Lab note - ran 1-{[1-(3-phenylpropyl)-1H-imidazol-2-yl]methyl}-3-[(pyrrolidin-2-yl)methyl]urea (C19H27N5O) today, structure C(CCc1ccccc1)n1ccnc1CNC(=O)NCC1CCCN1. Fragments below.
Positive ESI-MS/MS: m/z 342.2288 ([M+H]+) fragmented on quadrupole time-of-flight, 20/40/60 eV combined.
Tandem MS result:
- > 30 %: 199.124 / 242.130
- 5–30 %: 84.082 / 91.055 / 101.108 / 171.092 / 216.150 / 342.231
